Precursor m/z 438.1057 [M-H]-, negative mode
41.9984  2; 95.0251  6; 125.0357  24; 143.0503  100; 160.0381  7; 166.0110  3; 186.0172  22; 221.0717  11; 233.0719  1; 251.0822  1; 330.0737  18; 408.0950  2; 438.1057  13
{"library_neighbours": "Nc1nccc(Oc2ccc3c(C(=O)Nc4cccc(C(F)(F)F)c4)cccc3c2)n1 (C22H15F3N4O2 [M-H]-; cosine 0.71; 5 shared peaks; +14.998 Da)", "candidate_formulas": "C20H23ClFN3O3S (-0.7 ppm), C21H27ClNO3PS (-1.8 ppm), C23H16F3N3O3 (-3.2 ppm), C12H20F2N9O3PS (+3.2 ppm); 125 CHNOPSFCl formulas within 5 ppm", "formula": "C23H16F3N3O3", "smiles": "O=C(Nc1cccc(C(F)(F)F)c1)c1cccc2cc(Oc3cc(CO)ncn3)ccc12", "instrument": "Orbitrap ID-X", "collision_energy": "NCE 45%"}
